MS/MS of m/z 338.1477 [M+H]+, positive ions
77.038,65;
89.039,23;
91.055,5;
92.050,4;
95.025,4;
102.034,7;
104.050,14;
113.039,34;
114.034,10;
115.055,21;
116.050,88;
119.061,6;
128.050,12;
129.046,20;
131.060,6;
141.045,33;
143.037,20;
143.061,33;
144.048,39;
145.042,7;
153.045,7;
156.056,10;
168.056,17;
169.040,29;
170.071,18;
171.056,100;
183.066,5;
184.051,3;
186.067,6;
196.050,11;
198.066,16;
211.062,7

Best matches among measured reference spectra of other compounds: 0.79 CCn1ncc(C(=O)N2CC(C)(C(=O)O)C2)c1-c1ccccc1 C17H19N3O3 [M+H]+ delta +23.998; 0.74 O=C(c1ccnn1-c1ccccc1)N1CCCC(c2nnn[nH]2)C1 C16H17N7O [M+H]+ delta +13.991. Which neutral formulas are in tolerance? C15H15N9O (+1.4 ppm), C14H19F4N3O2 (-2.7 ppm), C14H27NO4S2 (+6.7 ppm); 51 CHNOPSFCl formulas within 10 ppm. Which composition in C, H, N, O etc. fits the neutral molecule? C15H15N9O. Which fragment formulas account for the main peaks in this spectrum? 211.062 C11H7N4O+, 77.038 C6H5+. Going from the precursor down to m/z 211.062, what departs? C4H9N5. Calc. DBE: 13. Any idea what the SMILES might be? CCCn1nnnc1Cn1nnc2c(cnn2-c2ccccc2)c1=O. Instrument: Bruker timsTOF Pro 2. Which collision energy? 40 eV. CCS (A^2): 181.1.
